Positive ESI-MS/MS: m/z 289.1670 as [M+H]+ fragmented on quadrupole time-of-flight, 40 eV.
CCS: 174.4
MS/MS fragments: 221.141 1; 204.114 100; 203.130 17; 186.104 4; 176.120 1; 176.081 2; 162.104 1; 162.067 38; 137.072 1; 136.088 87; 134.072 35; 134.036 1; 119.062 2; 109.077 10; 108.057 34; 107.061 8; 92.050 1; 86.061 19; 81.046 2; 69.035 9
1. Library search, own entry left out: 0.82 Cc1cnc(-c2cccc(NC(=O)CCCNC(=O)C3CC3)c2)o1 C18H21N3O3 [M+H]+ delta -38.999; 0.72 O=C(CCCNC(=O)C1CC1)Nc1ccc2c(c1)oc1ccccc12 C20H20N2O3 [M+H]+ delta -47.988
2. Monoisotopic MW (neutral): 288.1586
3. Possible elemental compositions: C13H25N2O3P (-1.9 ppm), C15H20N4O2 (+3.8 ppm), C10H21ClN8 (+6.8 ppm), C8H17FN10O (+9.2 ppm); 17 CHNOPSFCl formulas within 10 ppm
4. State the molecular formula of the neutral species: C15H20N4O2
5. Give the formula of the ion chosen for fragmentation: C15H21N4O2+
6. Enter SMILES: O=C(CCCNC(=O)C1CC1)Nc1cnc(C2CC2)nc1
7. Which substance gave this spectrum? 4-(cyclopropylformamido)-N-(2-cyclopropylpyrimidin-5-yl)butanamide
